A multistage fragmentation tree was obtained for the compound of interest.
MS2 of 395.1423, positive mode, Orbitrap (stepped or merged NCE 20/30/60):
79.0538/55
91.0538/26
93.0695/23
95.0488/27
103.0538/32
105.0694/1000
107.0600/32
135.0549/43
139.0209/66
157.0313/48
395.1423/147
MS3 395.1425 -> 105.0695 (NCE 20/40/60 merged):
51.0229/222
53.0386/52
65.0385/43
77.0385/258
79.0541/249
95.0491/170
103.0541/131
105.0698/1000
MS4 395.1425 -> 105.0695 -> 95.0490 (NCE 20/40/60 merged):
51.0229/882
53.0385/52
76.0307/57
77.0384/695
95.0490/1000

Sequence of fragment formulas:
C22H23N2O3S+ -(C14H14N2O3S)-> C8H9+
PRECURSOR_TYPE: [M+H]+. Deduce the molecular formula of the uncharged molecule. C22H22N2O3S. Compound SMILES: Cc1ccc(COc2cccc(C=NNS(=O)(=O)c3ccc(C)cc3)c2)cc1.
